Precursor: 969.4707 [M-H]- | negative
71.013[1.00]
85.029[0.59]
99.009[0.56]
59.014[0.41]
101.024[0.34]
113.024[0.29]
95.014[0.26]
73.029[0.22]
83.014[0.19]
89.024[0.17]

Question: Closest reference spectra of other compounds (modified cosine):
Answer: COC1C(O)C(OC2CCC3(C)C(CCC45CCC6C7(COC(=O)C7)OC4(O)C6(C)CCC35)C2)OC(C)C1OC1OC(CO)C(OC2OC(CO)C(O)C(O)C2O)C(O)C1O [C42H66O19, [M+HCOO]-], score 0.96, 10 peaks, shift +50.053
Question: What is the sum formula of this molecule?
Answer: C48H74O20
Question: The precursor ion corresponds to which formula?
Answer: C48H73O20-
Question: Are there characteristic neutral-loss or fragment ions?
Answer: 113.024 = hexuronic-acid or hexose ring fragment; 59.014 = acetate or sugar cross-ring ion
Question: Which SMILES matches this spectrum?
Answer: C1C(OC2OC(CO)C(O)C(O)C2O)C(C)(C)CC2C3=CCC4C5(C)CCC(OC6OC(C(=O)O)C(O)C(O)C6OC6OC(CO)C(O)C(O)C6O)C(C)(C)C5CCC4(C)C3(C)C=CC12C(=O)O
Question: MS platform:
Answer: Orbitrap ID-X
Question: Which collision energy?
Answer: NCE 60%
